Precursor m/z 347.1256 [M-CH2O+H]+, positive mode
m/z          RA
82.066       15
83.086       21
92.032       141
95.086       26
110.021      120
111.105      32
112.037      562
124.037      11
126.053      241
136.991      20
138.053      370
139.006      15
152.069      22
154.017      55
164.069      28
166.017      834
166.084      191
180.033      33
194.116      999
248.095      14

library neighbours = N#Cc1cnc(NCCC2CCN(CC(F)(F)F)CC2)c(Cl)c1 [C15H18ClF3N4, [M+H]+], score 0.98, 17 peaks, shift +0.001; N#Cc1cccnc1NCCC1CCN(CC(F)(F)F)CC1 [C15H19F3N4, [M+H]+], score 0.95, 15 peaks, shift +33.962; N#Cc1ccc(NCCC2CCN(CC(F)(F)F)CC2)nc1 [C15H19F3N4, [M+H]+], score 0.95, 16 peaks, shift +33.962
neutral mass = 376.1302
formula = C18H21ClN4O3
fragments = 194.116 C11H16NO2+, 180.033 C8H7ClN3+, 166.084 C9H12NO2+, 166.017 C7H5ClN3+, 154.017 C6H5ClN3+
smiles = CCC(NC(=O)c1ncncc1Cl)c1ccccc1OCC(=O)N(C)C
instrument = Bruker timsTOF Pro 2
collision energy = 40 eV
ccs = 182.5
